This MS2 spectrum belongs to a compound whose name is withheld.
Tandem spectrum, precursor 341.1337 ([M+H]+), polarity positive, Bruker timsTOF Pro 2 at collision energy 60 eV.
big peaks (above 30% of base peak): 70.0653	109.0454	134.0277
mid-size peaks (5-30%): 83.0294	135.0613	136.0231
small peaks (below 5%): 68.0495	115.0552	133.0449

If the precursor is [M+H]+, then M = 341.1337 - 1.0073 = 340.1264 Da.
formula_candidates=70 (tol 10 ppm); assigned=C16H21FN2O3S; error=+2.2 ppm; rdbe=7
Assign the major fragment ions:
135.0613 C9H8F+, loss of C7H14N2O3S
134.0277 C4H8NO2S+, loss of C12H14FNO
109.0454 C7H6F+, loss of C9H16N2O3S; fluorobenzyl
70.0653 C4H8N+, loss of C12H14FNO3S; pyrrolinium (proline/pyrrolidine immonium)
68.0495 C4H6N+, loss of C12H16FNO3S
Here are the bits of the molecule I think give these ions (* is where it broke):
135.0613 *CC(*)Cc1cccc(F)c1
134.0277 *CN1CCCS1(=O)=O
109.0454 *Cc1cccc(F)c1
70.0653 *C1CCCN1*
With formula C16H21FN2O3S, the structure that explains the spectrum is O=C(CN1CCCS1(=O)=O)N1CCCC1Cc1cccc(F)c1.
